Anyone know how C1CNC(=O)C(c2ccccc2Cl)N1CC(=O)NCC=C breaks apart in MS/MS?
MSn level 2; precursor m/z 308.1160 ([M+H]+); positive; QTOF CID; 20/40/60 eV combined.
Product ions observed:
n,mass,I [%]
1,70.0652,8
2,72.0445,16
3,103.0548,13
4,125.0159,32
5,130.0655,8
6,139.0317,12
7,140.0279,10
8,141.1029,25
9,152.0262,6
10,166.0423,21
11,195.0689,64
12,223.0641,32
13,237.0799,7
14,280.1217,100
15,308.1162,14
